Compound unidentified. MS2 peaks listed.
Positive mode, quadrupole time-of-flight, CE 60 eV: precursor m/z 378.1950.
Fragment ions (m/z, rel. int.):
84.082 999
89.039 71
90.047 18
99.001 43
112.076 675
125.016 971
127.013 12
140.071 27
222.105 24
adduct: [M+H]+
formula: C20H28ClN3O2
groups: amide, lactam, tertiary amine, benzene ring, piperidine, aryl chloride
name: N-({1-[(2-chlorophenyl)methyl]piperidin-4-yl}methyl)-2-(2-oxopiperidin-1-yl)acetamide
smiles: O=C(CN1CCCCC1=O)NCC1CCN(Cc2ccccc2Cl)CC1
